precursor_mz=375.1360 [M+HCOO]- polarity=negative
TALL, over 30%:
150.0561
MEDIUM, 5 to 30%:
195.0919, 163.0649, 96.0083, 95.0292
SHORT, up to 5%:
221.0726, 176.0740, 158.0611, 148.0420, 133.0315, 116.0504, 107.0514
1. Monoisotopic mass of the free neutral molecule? 330.1380
2. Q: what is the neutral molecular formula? C18H19FN2O3
3. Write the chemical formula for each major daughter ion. 221.0726 C11H10FN2O2-, 150.0561 C8H8NO2-, 96.0083 C4H2NO2-, 95.0292 C6H4F-
4. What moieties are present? amide; imide; benzene ring; aryl fluoride
5. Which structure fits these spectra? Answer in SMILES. CC(C(=O)NCc1ccc(F)cc1)N1C(=O)C2CC=CCC2C1=O
6. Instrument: Bruker timsTOF Pro 2
7. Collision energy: 60 eV
8. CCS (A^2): 185.9
